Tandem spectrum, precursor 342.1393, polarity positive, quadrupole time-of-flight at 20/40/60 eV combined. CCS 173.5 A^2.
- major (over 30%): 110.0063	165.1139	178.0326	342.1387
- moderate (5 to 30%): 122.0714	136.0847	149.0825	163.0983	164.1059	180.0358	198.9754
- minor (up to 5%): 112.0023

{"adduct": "[M+H]+", "neutral_mass": "341.1310", "precursor_ion": "C17H20N5OS+", "fragments": "178.0326 C9H8NOS+; 165.1139 C8H13N4+; 163.0983 C8H11N4+; 149.0825 C7H9N4+; 122.0714 C6H8N3+", "formula": "C17H19N5OS", "rdbe": "11", "groups": "tertiary amine, thiophene", "smiles": "Cc1oc(-c2ccsc2)nc1CN1CCn2c(nnc2C2CC2)C1"}
